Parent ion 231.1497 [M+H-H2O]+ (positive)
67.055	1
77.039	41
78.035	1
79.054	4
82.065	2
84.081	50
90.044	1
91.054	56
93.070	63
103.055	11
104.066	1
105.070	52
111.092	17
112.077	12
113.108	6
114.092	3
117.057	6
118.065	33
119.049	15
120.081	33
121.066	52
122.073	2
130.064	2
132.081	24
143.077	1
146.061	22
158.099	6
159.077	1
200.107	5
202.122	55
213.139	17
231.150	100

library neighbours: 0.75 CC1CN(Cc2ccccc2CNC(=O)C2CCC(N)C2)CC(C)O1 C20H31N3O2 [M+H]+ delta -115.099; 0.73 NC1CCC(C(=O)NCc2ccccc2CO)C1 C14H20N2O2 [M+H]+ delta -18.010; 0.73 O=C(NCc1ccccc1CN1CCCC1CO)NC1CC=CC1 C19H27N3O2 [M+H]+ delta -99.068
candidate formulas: C14H20N2O2 (+2.1 ppm), C11H21FN2O3 (-2.5 ppm), C12H25O3P (-4.6 ppm), C9H21ClN6 (+5.5 ppm), C7H17FN8O (+8.3 ppm); 7 CHNOPSFCl formulas within 10 ppm
formula: C14H20N2O2
fragments: 202.122 C13H16NO+; 121.066 C8H9O+; 120.081 C8H10N+; 105.070 C8H9+; 93.070 C7H9+; 91.054 C7H7+; 84.081 C5H10N+; 77.039 C6H5+
smiles: O=C(NCc1ccccc1CO)C1CCCNC1
instrument: Bruker timsTOF Pro 2
collision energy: stepped 20/40/60 eV
ccs: 149.7
